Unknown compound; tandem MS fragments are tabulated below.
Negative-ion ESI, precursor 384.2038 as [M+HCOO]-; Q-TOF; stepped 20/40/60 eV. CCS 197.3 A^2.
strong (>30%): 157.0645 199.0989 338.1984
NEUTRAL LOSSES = CH2O2 (formic acid from the adduct) to 338.1984
FORMULA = C19H25N5O
SMILES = CC1(CNC(=O)N2CCn3c(nnc3-c3ccccc3)C2)CCCC1
